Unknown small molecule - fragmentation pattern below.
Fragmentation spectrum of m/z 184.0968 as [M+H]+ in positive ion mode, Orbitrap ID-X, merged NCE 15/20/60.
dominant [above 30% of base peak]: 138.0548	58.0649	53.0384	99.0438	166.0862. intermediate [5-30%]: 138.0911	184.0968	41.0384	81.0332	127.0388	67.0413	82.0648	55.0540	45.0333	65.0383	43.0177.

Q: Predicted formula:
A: C9H13NO3
Q: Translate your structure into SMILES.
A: O=C(O)C1(C(=O)NC2CC2)CCC1
